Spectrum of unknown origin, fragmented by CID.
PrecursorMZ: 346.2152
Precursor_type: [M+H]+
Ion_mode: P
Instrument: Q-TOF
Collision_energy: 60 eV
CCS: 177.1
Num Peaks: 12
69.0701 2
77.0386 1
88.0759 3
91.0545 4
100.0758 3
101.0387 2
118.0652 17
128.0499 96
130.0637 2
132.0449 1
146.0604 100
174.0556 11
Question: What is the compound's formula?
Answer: C19H27N3O3
Question: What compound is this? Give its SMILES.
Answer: CC(C)C(CNC(=O)C1CC(=O)Nc2ccccc21)N1CCOCC1
